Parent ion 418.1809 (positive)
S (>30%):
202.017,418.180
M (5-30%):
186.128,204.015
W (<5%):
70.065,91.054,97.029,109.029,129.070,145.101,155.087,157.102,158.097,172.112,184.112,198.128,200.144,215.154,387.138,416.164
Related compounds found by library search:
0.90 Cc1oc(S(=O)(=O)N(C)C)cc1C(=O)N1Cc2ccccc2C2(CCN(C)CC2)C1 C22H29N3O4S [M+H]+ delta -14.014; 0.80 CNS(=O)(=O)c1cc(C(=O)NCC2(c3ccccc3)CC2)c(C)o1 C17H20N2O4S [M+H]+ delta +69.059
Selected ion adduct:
[M+H]+
Candidate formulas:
C19H24FN7OS (-2.6 ppm), C21H27N3O4S (+3.3 ppm), C17H23N9O2S (+9.8 ppm); 125 CHNOPSFCl formulas within 10 ppm
What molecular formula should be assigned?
C21H27N3O4S
Which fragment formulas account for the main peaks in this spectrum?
202.017 C7H8NO4S+, 186.128 C13H16N+, 158.097 C11H12N+
Propose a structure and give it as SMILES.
S(=O)(=O)(NC)c1cc(C(=O)N2Cc3ccccc3C3(CCN(C)CC3)C2)c(C)o1
Which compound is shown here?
N,5-dimethyl-4-({1'-methyl-2,3-dihydro-1H-spiro[isoquinoline-4,4'-piperidin]-2-yl}carbonyl)furan-2-sulfonamide
Instrument:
Bruker timsTOF Pro 2
Which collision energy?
40 eV
CCS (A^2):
198.7
